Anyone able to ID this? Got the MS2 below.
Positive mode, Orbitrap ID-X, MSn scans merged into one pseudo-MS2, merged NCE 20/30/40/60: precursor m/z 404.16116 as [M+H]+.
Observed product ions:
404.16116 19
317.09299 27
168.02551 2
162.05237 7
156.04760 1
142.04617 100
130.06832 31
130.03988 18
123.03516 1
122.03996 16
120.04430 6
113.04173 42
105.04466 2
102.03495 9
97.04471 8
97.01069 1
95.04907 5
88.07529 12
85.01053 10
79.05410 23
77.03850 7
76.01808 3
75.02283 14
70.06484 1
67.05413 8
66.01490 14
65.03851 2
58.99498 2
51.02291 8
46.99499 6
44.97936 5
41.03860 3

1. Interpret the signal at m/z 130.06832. C6H12NS+
2. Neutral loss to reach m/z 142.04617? C11H19FN2O2S
3. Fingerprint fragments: 77.03850 = phenyl
4. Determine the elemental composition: C18H24F3N3O2S
5. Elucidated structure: C1(CNC(=O)Nc2ccccc2C(F)(F)F)(N2CCOCC2)CCSCC1
